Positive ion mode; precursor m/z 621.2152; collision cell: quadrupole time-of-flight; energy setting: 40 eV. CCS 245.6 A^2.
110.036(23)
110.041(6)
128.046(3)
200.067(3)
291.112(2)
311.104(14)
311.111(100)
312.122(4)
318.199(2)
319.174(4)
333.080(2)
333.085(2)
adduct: [2M+H]+
neutral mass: 310.1041
formula: C14H13F3N4O
fragments: 311.111 C14H14F3N4O+
smiles: Cn1cnc(C(=O)N2CCCc3c2cccc3C(F)(F)F)n1
